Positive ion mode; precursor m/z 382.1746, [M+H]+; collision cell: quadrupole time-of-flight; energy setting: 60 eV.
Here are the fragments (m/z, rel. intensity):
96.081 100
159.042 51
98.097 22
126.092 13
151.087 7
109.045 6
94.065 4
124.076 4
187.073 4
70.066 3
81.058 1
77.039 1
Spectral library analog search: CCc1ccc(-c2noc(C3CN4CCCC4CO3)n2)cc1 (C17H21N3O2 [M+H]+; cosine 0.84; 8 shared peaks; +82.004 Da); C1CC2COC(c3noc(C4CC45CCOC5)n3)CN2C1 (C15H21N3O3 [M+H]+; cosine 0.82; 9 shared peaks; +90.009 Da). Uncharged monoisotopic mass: 381.1664. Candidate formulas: C19H22F3N3O2 (+2.4 ppm), C15H29Cl2N5O2 (-6.6 ppm), C18H30Cl2FNO2 (+9.3 ppm); 80 CHNOPSFCl formulas within 10 ppm. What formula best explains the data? C19H22F3N3O2. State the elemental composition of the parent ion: C19H23F3N3O2+. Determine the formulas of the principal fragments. 187.073 C10H10F3+; 151.087 C8H11N2O+; 126.092 C7H12NO+; 124.076 C7H10NO+; 109.045 C7H6F+; 98.097 C6H12N+; 96.081 C6H10N+; 94.065 C6H8N+. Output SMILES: CC(C)(c1ccc(C(F)(F)F)cc1)c1nc(C2CN3CCCC3CO2)no1.
